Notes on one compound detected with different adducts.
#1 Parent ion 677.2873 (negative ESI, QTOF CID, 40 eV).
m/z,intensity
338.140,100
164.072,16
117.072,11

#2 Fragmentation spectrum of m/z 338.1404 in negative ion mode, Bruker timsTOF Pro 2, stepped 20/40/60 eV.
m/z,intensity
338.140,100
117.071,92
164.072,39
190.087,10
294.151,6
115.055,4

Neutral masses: 339.1473 from 677.2873 as [2M-H]-, 339.1477 from 338.1404 as [M-H]-.
Formula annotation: C20H21NO4. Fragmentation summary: from the [2M-H]- precursor, 338.140 C20H20NO4-, 164.072 C9H10NO2-, 117.072 C9H9-. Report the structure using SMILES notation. c1ccccc1COCC(=O)N1CC(C(=O)O)C(c2ccccc2)C1.
